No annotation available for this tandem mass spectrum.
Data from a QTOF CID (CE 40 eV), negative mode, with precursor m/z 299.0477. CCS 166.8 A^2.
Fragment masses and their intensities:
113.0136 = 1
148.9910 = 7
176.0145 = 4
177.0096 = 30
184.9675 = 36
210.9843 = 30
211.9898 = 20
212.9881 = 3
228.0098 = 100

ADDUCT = [M-H]-
FORMULA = C12H14Cl2N4O
SMILES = CCNC(=O)NC(C)c1nc2cc(Cl)c(Cl)cc2[nH]1
